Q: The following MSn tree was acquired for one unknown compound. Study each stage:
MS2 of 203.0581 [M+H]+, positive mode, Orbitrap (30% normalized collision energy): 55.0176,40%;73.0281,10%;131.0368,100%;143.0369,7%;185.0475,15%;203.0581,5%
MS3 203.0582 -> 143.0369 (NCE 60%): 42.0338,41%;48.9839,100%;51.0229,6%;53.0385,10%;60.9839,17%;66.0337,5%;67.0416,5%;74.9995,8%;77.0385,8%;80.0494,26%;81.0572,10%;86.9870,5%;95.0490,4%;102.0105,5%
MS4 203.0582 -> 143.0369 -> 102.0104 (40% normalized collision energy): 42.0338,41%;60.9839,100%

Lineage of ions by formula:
C8H12ClN2O2+ -(C2H4O2)-> C6H8ClN2+ -(C2H3N)-> C4H5ClN+
{"formula": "C8H11ClN2O2", "smiles": "n1c(C)c(Cl)c(C)n1CCC(=O)O"}
